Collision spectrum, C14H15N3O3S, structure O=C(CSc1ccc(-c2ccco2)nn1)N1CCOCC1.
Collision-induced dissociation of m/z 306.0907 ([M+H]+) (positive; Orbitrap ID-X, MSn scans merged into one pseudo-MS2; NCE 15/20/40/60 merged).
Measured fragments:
large	191.0273 [C9H7N2OS+]	219.0223 [C10H7N2O2S+]
medium	82.9949	91.0541	105.0334	134.0184	135.0137	163.0211
small	44.9794 [CHS+]	55.0178 [C3H3O+]	65.0385	70.9949	95.9902 [C4H2NS+]	102.0463	110.0058 [C5H4NS+]	119.0603 [C7H7N2+]	136.0215	149.0167 [C7H5N2S+]	163.0324 [C8H7N2S+]	164.0164
